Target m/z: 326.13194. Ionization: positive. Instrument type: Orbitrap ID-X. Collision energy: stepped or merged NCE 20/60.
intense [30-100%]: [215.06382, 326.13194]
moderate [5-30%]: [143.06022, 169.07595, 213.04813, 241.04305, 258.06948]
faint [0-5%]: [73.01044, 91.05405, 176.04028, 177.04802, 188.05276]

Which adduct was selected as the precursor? [M+H]+. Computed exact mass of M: 325.1249. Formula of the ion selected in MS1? C18H20N3OS+. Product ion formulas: 258.06948 C13H12N3OS+, 241.04305 C13H9N2OS+, 215.06382 C12H11N2S+, 213.04813 C12H9N2S+. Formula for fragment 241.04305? C13H9N2OS+. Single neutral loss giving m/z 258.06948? C5H8. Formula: C18H19N3OS. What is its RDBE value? 11. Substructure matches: amide; benzene ring; imidazole; thiazole. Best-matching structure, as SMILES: c1ccccc1-c1cn2c(C)c(C(=O)NC3CCCC3)sc2n1. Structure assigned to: N-cyclopentyl-3-methyl-6-phenylimidazo[2,1-b][1,3]thiazole-2-carboxamide.
